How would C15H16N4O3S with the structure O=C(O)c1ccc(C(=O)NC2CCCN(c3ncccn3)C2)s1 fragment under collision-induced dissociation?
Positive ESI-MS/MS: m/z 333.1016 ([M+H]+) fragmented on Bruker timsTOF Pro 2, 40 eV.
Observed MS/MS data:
162.1033: 100, 134.0719: 65, 108.0563: 40, 154.9804: 32, 110.9908: 5, 238.0542: 4, 96.0561: 3, 79.0298: 3, 160.0875: 3
